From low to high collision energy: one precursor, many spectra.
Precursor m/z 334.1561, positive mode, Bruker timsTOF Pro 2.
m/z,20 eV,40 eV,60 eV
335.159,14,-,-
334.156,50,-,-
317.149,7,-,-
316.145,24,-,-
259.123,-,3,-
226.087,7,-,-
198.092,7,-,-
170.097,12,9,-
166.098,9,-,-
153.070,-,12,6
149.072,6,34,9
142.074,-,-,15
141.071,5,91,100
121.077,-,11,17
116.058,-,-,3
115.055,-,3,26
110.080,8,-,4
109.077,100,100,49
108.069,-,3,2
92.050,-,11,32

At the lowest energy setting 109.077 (C6H9N2+) is the base peak; at the highest, 141.071 (C11H9+) is.
Question: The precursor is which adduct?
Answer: [M+H]+
Question: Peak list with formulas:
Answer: 316.145 C20H18N3O+, 170.097 C12H12N+, 153.070 C12H9+, 149.072 C8H9N2O+, 141.071 C11H9+, 121.077 C7H9N2+, 109.077 C6H9N2+, 92.050 C6H6N+
Question: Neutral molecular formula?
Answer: C20H19N3O2
Question: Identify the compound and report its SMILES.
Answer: Cc1ccnc(NC(=O)CNC(=O)Cc2cccc3ccccc23)c1
Question: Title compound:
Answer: N-{[(4-methylpyridin-2-yl)carbamoyl]methyl}-2-(naphthalen-1-yl)acetamide
